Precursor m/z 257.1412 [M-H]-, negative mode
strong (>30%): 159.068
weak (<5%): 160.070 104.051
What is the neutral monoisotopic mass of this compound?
258.1481
Formula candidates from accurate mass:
C14H18N4O (+1.6 ppm), C14H26S2 (+3.4 ppm), C13H23ClN2O (-5.5 ppm); 10 CHNOPSFCl formulas within 10 ppm
What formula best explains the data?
C14H18N4O
Formula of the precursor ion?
C14H17N4O-
For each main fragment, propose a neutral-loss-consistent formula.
159.068 C8H7N4-
Connectivity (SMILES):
CC(C)CCC(=O)Nc1cc(-c2ccncc2)n[nH]1
Best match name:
4-methyl-N-[3-(pyridin-4-yl)-1H-pyrazol-5-yl]pentanamide
Instrument:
Bruker timsTOF Pro 2
Energy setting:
40 eV
Collision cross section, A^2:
166.9
